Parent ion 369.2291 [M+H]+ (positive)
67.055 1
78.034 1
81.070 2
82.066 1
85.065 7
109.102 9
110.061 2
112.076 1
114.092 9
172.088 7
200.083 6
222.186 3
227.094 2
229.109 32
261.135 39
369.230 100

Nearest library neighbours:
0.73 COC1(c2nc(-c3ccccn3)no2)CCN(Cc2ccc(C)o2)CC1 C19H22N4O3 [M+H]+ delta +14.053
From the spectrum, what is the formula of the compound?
C21H28N4O2
Resolved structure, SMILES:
COC1(c2nc(-c3ccccn3)no2)CCN(C2C=CCCCCC2)CC1
Any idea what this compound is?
2-{5-[1-(cyclooct-2-en-1-yl)-4-methoxypiperidin-4-yl]-1,2,4-oxadiazol-3-yl}pyridine
Which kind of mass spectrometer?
Bruker timsTOF Pro 2
Collision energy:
20/40/60 eV combined
CCS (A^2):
188.0
